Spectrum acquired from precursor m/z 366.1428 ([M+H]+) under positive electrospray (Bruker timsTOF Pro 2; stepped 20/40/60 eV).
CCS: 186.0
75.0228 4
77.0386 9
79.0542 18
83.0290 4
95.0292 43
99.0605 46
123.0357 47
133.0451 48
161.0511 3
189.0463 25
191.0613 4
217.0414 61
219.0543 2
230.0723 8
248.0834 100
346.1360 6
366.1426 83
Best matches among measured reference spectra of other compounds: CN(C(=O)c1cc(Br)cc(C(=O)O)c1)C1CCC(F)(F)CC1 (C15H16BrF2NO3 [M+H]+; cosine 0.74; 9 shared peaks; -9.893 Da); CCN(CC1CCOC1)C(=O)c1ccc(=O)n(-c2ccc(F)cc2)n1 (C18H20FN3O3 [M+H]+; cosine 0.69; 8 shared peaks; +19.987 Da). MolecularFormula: C18H18F3N3O2. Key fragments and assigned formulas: 248.0834 C12H11FN3O2+; 217.0414 C11H6FN2O2+; 99.0605 C6H8F+. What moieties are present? amide, benzene ring, aryl fluoride. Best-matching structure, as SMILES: CN(C(=O)c1ccc(=O)n(-c2ccccc2F)n1)C1CCC(F)(F)CC1.
